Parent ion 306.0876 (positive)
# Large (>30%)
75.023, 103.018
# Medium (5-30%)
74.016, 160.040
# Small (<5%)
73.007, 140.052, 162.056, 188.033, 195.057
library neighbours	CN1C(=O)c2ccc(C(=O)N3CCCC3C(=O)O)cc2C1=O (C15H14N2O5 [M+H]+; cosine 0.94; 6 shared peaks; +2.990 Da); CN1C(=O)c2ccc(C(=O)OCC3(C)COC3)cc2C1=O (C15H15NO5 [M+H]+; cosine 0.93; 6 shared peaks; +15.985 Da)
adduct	[M+H]+
formula	C17H11N3O3
groups	amide, imide, nitrile, benzene ring
smiles	CN1C(=O)c2ccc(C(=O)Nc3ccc(C#N)cc3)cc2C1=O
instrument	Bruker timsTOF Pro 2
collision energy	60 eV
ccs	180.9
